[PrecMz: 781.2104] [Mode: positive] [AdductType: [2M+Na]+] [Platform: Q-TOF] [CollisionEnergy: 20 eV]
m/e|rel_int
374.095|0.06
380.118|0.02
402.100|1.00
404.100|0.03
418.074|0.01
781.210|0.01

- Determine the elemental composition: C19H17N5O2S
